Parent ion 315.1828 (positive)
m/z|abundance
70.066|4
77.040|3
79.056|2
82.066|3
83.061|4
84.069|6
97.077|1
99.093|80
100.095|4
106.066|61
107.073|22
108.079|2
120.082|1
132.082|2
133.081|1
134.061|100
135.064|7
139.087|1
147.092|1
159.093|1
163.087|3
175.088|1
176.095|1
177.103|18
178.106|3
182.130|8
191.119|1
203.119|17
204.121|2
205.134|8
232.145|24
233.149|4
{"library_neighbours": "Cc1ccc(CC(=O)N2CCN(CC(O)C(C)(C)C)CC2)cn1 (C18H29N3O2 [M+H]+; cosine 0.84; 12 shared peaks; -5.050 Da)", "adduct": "[M+H]+", "candidate_formulas": "C12H25F3N4S (+1.0 ppm), C17H22N4O2 (+4.0 ppm), C12H28FN2O4P (-4.9 ppm), C12H23ClN8 (+6.7 ppm), C12H22F4N4O (+8.1 ppm); 26 CHNOPSFCl formulas within 10 ppm", "formula": "C17H22N4O2", "fragments": "232.145 C13H18N3O+, 205.134 C12H17N2O+, 203.119 C12H15N2O+, 177.103 C10H13N2O+, 134.061 C8H8NO+, 107.073 C7H9N+, 106.066 C7H8N+, 99.093 C5H11N2+", "smiles": "Cc1ccc(CC(=O)N2CCN(Cc3cc(C)on3)CC2)cn1", "instrument": "Bruker timsTOF Pro 2", "collision_energy": "40 eV", "ccs": "170.9"}
